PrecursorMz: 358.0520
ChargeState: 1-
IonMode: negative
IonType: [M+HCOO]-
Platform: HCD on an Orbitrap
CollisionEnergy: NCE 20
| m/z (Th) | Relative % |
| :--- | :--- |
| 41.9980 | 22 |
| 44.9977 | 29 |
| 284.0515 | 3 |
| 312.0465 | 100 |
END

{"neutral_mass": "313.0537", "candidate_formulas": "C12H9F6NO2 (+0.2 ppm), C7H16ClN7OS2 (-2.7 ppm), C10H17FNO5PS (-3.6 ppm); 36 CHNOPSFCl formulas within 5 ppm", "formula": "C12H9F6NO2", "fragments": "312.0465 C12H8F6NO2-; 44.9977 CHO2-; 41.9980 CNO-", "smiles": "CC1NC(=O)OC1c1cc(C(F)(F)F)cc(C(F)(F)F)c1"}
